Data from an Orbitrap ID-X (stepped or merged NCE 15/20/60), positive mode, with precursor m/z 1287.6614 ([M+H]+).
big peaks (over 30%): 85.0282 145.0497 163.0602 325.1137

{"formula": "C60H102O29", "fragments": "325.1137 C12H21O10+; 145.0497 C6H9O4+; 85.0282 C4H5O2+", "class": "Lipids and lipid-like molecules > Steroids and steroid derivatives > Steroidal glycosides", "smiles": "CC(CCC(OC1OC(COC2OC(CO)C(O)C(O)C2O)C(O)C(O)C1OC1OC(CO)C(O)C(O)C1O)C(C)(C)O)C1CCC2(C)C3CC=C4C(CCC(OC5OC(COC6OC(CO)C(O)C(O)C6O)C(O)C(O)C5O)C4(C)C)C3(C)C(O)CC12C", "name": "Mogroside V", "main_genus": "Siraitia"}
